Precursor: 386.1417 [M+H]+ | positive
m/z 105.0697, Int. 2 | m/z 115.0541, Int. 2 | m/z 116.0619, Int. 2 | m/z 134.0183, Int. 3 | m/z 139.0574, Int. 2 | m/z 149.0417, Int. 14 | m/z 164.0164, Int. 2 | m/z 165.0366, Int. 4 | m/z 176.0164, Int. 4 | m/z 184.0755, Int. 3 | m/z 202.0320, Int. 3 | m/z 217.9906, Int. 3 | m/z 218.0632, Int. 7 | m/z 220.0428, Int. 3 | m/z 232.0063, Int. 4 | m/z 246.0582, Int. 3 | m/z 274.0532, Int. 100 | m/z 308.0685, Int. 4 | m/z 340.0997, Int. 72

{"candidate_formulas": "C21H23NO4S (-0.9 ppm), C12H25FN5O4PS (-1.2 ppm), C9H23F3N5O6P (+1.6 ppm), C14H26ClFN3O4P (+2.8 ppm); 56 CHNOPSFCl formulas within 5 ppm", "formula": "C21H23NO4S", "precursor_ion": "C21H24NO4S+", "fragments": "340.0997 C19H18NO3S+; 274.0532 C14H12NO3S+; 232.0063 C11H6NO3S+; 218.0632 C12H12NOS+; 149.0417 C9H9S+", "smiles": "CCOC(=O)c1c(N2C(=O)C3C4C=CC(C4)C3C2=O)sc2c1CCC(C)C2", "instrument": "Orbitrap ID-X, MSn scans merged into one pseudo-MS2", "collision_energy": "NCE 15/20/40/60 merged"}
